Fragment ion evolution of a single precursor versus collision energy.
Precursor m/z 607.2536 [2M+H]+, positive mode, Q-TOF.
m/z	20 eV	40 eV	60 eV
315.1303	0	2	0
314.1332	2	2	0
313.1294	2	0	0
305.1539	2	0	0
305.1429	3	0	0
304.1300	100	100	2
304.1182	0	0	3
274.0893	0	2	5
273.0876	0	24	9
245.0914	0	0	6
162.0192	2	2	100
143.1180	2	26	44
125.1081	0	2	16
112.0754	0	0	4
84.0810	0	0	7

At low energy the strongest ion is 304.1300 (C15H18N3O4+), but at high energy 162.0192 (C8H4NO3+) outgrows it.
Which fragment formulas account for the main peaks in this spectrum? 304.1300 C15H18N3O4+, 273.0876 C14H13N2O4+, 162.0192 C8H4NO3+, 143.1180 C7H15N2O+, 125.1081 C7H13N2+
Formula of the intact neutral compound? C15H17N3O4
Inferred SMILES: CNC(=O)C1CCCN(C(=O)c2ccc3oc(=O)[nH]c3c2)C1
